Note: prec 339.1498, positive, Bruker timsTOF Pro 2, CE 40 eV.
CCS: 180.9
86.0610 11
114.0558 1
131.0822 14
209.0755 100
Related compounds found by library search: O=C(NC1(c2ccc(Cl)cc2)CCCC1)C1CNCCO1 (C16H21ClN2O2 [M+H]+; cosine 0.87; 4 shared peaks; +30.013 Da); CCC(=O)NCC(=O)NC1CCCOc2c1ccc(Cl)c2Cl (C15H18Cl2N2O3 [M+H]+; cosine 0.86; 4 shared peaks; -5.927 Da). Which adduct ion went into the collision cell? [M+H]+. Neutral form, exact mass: 338.1413. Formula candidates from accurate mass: C16H28Cl2O3 (+2.9 ppm), C15H22N4O3S (+3.7 ppm), C17H20F2N2O3 (-5.0 ppm), C18H18F4N2 (+5.7 ppm), C14H26O7S (+7.7 ppm); 51 CHNOPSFCl formulas within 10 ppm. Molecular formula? C15H22N4O3S. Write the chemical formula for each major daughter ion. 209.0755 C10H13N2OS+; 131.0822 C5H11N2O2+; 86.0610 C4H8NO+. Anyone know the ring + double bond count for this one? 7. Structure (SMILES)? NC(=O)C1CN(C(=O)Nc2ncc(C3CCCCC3)s2)CCO1.
